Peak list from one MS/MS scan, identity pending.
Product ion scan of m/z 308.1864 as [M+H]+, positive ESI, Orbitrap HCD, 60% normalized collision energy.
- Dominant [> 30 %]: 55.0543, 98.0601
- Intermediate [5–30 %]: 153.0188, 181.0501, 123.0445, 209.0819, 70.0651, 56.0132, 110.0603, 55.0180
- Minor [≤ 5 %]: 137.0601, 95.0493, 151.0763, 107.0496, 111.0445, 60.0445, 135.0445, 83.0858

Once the [M+H]+ adduct is accounted for, M = 308.1864 - 1.0073 = 307.1791 Da.
Considering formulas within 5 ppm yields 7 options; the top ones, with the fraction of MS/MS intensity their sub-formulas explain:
C10H25N7O2S +0.3 ppm, 77%
C14H26FNO5 -1.2 ppm, 66%
C18H21N5 -1.9 ppm, 43%
C17H25NO4 +2.5 ppm, 99%
C15H27F2NOS +3.2 ppm, 84%
Since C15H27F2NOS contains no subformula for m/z 209.0819, and C17H25NO4 yields C11H13O4+, the latter is preferred.
The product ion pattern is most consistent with C17H25NO4 (mass error +2.5 ppm, RDBE 6).
Going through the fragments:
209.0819 C11H13O4+, loss of C6H13N
151.0763 C9H11O2+, loss of C8H15NO2
98.0601 C5H8NO+, loss of C12H18O3
70.0651 C4H8N+, loss of C13H18O4; pyrrolinium (proline/pyrrolidine immonium)
56.0132 C2H2NO+, loss of C15H24O3
55.0543 C4H7+, loss of C13H19NO4
55.0180 C3H3O+, loss of C14H23NO3
Product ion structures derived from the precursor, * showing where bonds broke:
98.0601 *C(=O)N1CCCC1
70.0651 *N1CCCC1
55.0543 *CCCC*
The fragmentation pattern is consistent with CCOc1cc(C(=O)N2CCCC2)cc(OCC)c1OCC, formula C17H25NO4.
